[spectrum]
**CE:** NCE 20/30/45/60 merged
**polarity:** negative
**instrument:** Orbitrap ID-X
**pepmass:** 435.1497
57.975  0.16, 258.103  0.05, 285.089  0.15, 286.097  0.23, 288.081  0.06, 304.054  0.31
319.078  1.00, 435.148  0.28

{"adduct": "[M-H]-", "neutral_mass": "436.1569", "precursor_ion": "C23H23N4O3S-", "fragments": "304.054 C17H10N3OS-, 258.103 C17H12N3-, 57.975 CNS-", "formula": "C23H24N4O3S", "rdbe": "14", "groups": "amide, methoxy, thioether, benzene ring, indole, pyrimidine", "smiles": "COCCNC(=O)CSc1nc2c([nH]c3ccccc32)c(=O)n1-c1cccc(C)c1C"}
